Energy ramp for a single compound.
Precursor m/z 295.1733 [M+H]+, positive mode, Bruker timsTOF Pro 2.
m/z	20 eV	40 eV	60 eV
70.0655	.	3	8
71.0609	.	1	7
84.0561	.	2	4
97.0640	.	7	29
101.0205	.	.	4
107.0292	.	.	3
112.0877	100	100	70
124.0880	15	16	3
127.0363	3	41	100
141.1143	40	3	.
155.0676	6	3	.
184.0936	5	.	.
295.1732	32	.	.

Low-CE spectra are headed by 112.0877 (C5H10N3+); high-CE spectra are headed by 127.0363 (C7H5F2+).
- Which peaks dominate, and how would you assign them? 141.1143 C6H13N4+; 127.0363 C7H5F2+; 124.0880 C6H10N3+; 112.0877 C5H10N3+; 97.0640 C4H7N3+
- Determine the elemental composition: C15H20F2N4
- Compound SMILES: CCc1nnc(CNC(CC)c2cc(F)ccc2F)n1C
